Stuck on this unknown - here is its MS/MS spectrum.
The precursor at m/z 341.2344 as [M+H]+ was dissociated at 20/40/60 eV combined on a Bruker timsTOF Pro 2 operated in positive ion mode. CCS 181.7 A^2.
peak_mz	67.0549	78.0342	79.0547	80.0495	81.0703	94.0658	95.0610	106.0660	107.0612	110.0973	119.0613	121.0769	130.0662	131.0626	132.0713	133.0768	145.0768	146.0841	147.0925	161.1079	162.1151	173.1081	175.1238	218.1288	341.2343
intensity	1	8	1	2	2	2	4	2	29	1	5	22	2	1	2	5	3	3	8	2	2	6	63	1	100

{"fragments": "175.1238 C11H15N2+, 147.0925 C9H11N2+, 121.0769 C7H9N2+, 107.0612 C6H7N2+, 78.0342 C5H4N+", "formula": "C20H28N4O", "rdbe": "9", "smiles": "CCN(CC1CCN(c2ccccn2)CC1)C(=O)C1(C#N)CCCC1"}
